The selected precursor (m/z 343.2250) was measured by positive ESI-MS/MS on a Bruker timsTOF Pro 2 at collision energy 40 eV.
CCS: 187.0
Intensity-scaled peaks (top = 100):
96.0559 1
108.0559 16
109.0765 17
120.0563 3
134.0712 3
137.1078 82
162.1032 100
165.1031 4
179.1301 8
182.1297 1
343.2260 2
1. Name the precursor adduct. [M+H]+
2. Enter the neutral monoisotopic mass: 342.2168
3. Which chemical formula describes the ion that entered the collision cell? C18H27N6O+
4. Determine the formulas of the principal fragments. 179.1301 C9H15N4+; 162.1032 C9H12N3+; 137.1078 C8H13N2+; 109.0765 C6H9N2+; 108.0559 C5H6N3+
5. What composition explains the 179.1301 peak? C9H15N4+
6. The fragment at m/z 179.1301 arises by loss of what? C9H12N2O
7. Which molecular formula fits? C18H26N6O
8. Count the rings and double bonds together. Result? 9
9. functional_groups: amide; aniline nitrogen; pyrrolidine; pyrazole
10. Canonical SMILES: CCn1nc(C)c(CC(=O)NCC2CCCN2c2cccnn2)c1C
